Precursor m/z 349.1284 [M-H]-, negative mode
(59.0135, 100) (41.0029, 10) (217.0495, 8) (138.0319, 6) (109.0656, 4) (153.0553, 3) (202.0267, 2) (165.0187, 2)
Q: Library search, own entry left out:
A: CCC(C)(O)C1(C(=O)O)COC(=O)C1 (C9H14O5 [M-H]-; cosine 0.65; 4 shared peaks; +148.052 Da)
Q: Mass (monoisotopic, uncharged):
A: 350.1366
Q: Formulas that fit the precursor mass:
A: C10H25F2N4O3PS (+1.1 ppm), C16H28Cl2N2S (+1.9 ppm), C18H22O7 (-2.5 ppm), C20H16F2N4 (+3.9 ppm), C13H26Cl2F2N2O2 (+5.0 ppm); 38 CHNOPSFCl formulas within 5 ppm
Q: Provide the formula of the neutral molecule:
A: C18H22O7
Q: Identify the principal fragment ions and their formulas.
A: 217.0495 C12H9O4-, 59.0135 C2H3O2-, 41.0029 C2HO-
Q: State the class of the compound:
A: 1-benzopyrans
Q: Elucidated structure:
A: COc1cc(OC)c2c(=O)cc(CC(O)CCCCC(=O)O)oc2c1
Q: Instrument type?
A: Orbitrap ID-X
Q: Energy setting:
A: 60% (normalized)
